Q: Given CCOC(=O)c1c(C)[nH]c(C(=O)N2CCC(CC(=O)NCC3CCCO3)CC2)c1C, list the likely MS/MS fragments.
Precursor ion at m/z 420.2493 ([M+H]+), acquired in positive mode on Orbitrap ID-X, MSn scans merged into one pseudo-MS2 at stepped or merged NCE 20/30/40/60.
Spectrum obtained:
55.054:127
67.042:79
80.049:89
82.065:988
83.049:87
102.091:49
126.091:999
227.175:375
